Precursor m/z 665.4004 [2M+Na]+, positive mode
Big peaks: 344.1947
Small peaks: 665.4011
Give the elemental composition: C17H27N3O3
Which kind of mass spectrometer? Bruker timsTOF Pro 2
Which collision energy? stepped 20/40/60 eV
Collision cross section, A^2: 266.4
